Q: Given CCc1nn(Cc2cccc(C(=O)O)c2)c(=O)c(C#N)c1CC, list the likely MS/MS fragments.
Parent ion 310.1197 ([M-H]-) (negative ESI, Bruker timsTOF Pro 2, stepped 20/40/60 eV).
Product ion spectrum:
Peak m/z	Abundance
65.9993	3
69.0351	2
132.0446	2
149.0722	5
161.0591	3
176.0832	100
266.1311	6
283.1098	30
310.1210	17
